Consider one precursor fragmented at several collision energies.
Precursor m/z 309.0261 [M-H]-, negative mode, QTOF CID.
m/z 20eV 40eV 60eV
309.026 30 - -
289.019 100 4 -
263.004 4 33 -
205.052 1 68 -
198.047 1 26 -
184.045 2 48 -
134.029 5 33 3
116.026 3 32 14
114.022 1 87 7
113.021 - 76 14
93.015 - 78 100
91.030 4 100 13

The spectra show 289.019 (C12H6FN4O2S-) as the strongest signal at low energy, with 93.015 (C6H2F-) taking its place at high energy.
Q: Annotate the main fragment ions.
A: 289.019 C12H6FN4O2S-; 116.026 C6H2N3-; 113.021 C6H3F2-; 93.015 C6H2F-
Q: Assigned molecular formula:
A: C12H8F2N4O2S
Q: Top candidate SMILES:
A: O=S(=O)(Nc1nc2ccccn2n1)c1c(F)cccc1F
